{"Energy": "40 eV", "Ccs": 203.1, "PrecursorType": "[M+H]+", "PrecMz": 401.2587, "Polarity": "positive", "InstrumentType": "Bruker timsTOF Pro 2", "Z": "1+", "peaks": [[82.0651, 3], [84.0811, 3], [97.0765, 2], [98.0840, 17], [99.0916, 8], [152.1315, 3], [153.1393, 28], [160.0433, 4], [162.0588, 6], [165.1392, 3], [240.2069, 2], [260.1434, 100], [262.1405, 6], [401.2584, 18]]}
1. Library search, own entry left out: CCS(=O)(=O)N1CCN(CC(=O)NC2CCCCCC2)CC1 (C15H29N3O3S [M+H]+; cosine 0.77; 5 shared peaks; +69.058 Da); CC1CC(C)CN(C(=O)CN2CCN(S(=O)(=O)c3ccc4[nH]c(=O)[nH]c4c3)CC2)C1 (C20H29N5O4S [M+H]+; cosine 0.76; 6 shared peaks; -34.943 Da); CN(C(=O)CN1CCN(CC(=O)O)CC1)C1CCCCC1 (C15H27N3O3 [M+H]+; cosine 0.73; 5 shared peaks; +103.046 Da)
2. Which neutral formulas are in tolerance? C19H36N4O3S (+1.5 ppm), C22H32F4N2 (+3.2 ppm), C17H33FN8S (-4.7 ppm), C15H36N4O8 (-4.7 ppm), C15H38ClN6O2P (+8.0 ppm); 48 CHNOPSFCl formulas within 10 ppm
3. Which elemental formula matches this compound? C19H36N4O3S
4. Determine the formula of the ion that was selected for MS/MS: C19H37N4O3S+
5. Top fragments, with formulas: 162.0588 C6H12NO2S+, 160.0433 C6H10NO2S+, 153.1393 C9H17N2+, 99.0916 C5H11N2+, 98.0840 C5H10N2+
6. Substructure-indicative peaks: 84.0811 = tetrahydropyridinium (piperidine type)
7. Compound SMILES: CC1CCCC(NC(=O)CN2CCN(C3CCN(S(C)(=O)=O)CC3)CC2)C1
